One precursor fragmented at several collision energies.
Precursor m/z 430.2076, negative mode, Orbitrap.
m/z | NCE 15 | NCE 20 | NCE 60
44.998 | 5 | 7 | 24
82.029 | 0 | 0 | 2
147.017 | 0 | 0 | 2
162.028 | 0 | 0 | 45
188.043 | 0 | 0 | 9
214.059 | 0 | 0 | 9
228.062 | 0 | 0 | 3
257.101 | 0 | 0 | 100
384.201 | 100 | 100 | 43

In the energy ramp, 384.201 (C18H25F3N5O-) starts as the base peak and 257.101 (C11H12F3N4-) ends as it.
adduct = [M+HCOO]-
fragments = 384.201 C18H25F3N5O-; 257.101 C11H12F3N4-
formula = C18H26F3N5O
smiles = O=C(CN1CCC(Nc2cc(C(F)(F)F)ncn2)CC1)N1CCCCCC1
